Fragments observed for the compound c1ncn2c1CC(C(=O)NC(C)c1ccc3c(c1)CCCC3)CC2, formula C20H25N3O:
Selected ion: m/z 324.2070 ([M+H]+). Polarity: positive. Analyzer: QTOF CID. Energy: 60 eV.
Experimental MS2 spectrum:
Medium (5-30%): 77.0386, 104.0500, 131.0860, 166.0981
Tall (above 30% of base peak): 81.0448, 94.0655, 117.0705, 121.0766
